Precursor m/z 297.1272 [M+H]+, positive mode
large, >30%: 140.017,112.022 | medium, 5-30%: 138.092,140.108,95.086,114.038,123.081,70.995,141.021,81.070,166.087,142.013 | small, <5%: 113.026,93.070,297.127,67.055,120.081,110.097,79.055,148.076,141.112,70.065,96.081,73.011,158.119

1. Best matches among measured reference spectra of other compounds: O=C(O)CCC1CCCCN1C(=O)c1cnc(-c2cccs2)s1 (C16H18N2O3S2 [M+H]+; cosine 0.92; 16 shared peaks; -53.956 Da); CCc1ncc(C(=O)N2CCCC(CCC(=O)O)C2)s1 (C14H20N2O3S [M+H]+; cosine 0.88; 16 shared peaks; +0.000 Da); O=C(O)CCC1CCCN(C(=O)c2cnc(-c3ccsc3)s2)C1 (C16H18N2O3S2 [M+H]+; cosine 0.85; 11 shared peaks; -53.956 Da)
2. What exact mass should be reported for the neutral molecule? 296.1195
3. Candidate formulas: C14H20N2O3S (+1.6 ppm), C12H22FO5P (+3.5 ppm), C16H21ClO3 (+6.8 ppm), C14H17FN2O4 (+9.1 ppm); 34 CHNOPSFCl formulas within 10 ppm
4. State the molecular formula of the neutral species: C14H20N2O3S
5. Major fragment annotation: 140.017 C6H6NOS+; 138.092 C8H12NO+; 112.022 C5H6NS+
6. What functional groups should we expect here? carboxylic acid, amide, piperidine, thiazole
7. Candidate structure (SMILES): Cc1nc(C)c(C(=O)N2CCCCC2CCC(=O)O)s1
8. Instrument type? Bruker timsTOF Pro 2
9. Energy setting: 40 eV
10. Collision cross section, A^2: 165.3
